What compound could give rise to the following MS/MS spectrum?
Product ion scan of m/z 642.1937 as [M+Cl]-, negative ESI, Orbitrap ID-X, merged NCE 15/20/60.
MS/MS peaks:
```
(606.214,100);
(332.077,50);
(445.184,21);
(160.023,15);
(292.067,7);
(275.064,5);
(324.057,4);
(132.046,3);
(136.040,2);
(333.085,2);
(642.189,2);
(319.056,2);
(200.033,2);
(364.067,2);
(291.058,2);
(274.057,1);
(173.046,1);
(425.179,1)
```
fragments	606.214 C32H31F3N5O2S-, 160.023 C9H6NS-, 132.046 C8H6NO-
formula	C32H32F3N5O2S
rdbe	18
class	Benzene and substituted derivatives / Anilides
groups	amide; tertiary amine; benzene ring; pyridine; piperazine; thiophene; trifluoromethyl
smiles	CCN1CCN(Cc2ccc(NC(=O)c3ccc(C)c(NC(=O)c4cncc(-c5cccs5)c4)c3)cc2C(F)(F)F)CC1
name	ALW-II-41-27
